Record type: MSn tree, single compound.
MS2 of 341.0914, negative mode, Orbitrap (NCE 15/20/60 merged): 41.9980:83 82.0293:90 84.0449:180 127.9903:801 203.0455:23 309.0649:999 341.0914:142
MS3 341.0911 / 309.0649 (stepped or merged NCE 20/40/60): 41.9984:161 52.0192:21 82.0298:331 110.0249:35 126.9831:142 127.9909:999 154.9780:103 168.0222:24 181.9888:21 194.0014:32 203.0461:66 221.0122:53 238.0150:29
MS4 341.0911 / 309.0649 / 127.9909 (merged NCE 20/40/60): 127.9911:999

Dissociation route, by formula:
C15H18ClN2O5-, minus CH4O gives C14H14ClN2O4-, minus C9H11NO3 gives C5H3ClNO-
Adduct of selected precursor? [M-H]-. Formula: C15H19ClN2O5. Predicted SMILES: COC(=O)CCCNC(=O)c1cnc(OC2CCOC2)c(Cl)c1.
